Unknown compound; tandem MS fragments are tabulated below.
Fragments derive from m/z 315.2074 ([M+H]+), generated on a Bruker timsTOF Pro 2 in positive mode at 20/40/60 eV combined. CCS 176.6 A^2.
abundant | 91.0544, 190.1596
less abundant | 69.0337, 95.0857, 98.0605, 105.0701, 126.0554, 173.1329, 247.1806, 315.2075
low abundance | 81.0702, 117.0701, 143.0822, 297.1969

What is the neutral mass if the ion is [M+H]+? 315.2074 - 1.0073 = 314.2001 Da.
18 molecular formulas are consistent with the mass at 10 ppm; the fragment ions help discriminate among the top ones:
C16H27FN2O3 -1.4 ppm, 89%
C19H26N2O2 +2.2 ppm, 100%
C12H23FN8O +7.1 ppm, 90%
C16H30N2O2S -8.5 ppm, 89%
m/z 143.0822 fits C19H26N2O2 (as C6H11N2O2+) and rules out C12H23FN8O.
Note: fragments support C19H26N2O2 best. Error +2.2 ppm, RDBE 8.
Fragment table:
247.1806 C15H23N2O+, loss of C4H4O
190.1596 C13H20N+, loss of C6H7NO2
173.1329 C13H17+, loss of C6H10N2O2
126.0554 C6H8NO2+, loss of C13H19N
105.0701 C8H9+, loss of C11H18N2O2
98.0605 C5H8NO+, loss of C14H19NO
95.0857 C7H11+, loss of C12H16N2O2
91.0544 C7H7+, loss of C12H20N2O2; benzyl/tropylium
69.0337 C4H5O+, loss of C15H22N2O
Structural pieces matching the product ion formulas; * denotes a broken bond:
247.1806 *NCC(=O)NC1CCCCC1Cc1ccccc1
190.1596 *NC1CCCCC1Cc1ccccc1
173.1329 *C1CCCCC1Cc1ccccc1
126.0554 *C(=O)CNC(=O)C1CC1
So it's C1(NC(=O)CNC(=O)C2CC2)CCCCC1Cc1ccccc1, which fits C19H26N2O2.
